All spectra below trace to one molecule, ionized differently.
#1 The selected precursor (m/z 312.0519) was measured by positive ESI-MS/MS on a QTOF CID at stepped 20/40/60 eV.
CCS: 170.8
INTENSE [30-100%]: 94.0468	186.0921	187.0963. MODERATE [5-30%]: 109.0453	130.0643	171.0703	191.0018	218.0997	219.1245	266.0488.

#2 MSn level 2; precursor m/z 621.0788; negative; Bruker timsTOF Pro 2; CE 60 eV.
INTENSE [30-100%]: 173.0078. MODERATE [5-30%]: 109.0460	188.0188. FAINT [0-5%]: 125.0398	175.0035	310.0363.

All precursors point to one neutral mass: 311.0446 from 312.0519 as [M+H]+, 311.0430 from 621.0788 as [2M-H]-.
formula	C11H12F3NO4S
fragments	from the [M+H]+ precursor, 266.0488 C10H11F3NO2S+; 109.0453 C7H6F+; 94.0468 C3H6F2N+
smiles	Cc1ccc(S(=O)(=O)NC(CC(F)F)C(=O)O)cc1F
name	4,4-difluoro-2-(3-fluoro-4-methylbenzenesulfonamido)butanoic acid
